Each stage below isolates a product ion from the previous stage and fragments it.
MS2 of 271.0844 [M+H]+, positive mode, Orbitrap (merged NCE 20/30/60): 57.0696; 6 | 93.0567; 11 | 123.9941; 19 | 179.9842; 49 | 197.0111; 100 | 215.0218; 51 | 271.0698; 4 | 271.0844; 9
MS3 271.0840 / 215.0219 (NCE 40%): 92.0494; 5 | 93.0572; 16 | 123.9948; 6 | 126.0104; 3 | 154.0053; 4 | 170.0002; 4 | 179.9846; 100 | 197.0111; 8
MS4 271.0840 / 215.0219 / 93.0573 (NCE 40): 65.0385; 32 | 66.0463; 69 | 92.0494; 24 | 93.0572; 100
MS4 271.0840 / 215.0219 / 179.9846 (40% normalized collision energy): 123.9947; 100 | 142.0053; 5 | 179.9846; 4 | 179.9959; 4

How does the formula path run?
C12H16ClN2O3+, minus C4H8 gives C8H8ClN2O3+, minus C2HClNO3 gives C6H7N+
C12H16ClN2O3+, minus C4H8 gives C8H8ClN2O3+, minus H5NO gives C8H3ClNO2+
Q: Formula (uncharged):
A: C12H15ClN2O3
Q: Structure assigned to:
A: 5-[(tert-butylcarbamoyl)amino]-2-chlorobenzoic acid
Q: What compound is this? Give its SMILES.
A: CC(C)(C)NC(=O)Nc1ccc(Cl)c(C(=O)O)c1
